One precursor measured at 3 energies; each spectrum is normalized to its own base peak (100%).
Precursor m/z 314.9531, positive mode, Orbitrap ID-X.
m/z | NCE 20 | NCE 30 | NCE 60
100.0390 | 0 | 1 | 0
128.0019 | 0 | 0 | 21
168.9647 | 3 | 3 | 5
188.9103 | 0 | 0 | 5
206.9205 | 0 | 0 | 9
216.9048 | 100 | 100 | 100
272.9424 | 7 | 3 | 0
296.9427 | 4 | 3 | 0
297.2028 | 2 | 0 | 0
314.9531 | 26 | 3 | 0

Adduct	[M+H]+
Fragments	216.9048 C7H3BrClO+
Formula	C11H8BrClN2O2
Smiles	n1oc(C)cc1NC(=O)c1cc(Br)ccc1Cl
